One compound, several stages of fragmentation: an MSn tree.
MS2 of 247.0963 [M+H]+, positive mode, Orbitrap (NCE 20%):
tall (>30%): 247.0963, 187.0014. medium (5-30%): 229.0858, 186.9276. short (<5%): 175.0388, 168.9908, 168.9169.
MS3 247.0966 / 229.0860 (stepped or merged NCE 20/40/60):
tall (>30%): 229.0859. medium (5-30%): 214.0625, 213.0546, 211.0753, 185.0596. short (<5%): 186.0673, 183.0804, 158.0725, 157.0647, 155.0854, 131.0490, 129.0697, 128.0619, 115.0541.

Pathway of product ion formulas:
C14H15O4+, minus H2O gives C14H13O3+
{"formula": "C14H14O4", "class": "Phenylpropanoids and polyketides > Coumarins and derivatives > Furanocoumarins", "smiles": "CC(C)(O)C1Cc2cc3ccc(=O)oc3cc2O1", "name": "Marmesin"}
